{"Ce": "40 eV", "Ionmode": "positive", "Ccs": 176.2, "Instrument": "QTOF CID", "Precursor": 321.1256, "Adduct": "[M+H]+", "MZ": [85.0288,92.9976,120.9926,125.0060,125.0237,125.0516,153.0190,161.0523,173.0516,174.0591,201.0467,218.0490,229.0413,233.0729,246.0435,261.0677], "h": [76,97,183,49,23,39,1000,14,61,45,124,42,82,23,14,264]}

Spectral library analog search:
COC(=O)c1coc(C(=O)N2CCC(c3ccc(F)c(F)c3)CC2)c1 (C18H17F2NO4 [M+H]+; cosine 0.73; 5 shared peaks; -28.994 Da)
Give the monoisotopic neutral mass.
320.1172
Possible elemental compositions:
C11H20F4N2O2S (+0.5 ppm), C16H17FN2O4 (+3.4 ppm), C12H16N8OS (+4.8 ppm); 57 CHNOPSFCl formulas within 10 ppm
Which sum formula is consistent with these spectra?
C16H17FN2O4
Inferred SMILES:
c1c(F)ccc(NC(=O)c2cc(C(=O)OC)co2)c1NC(C)C
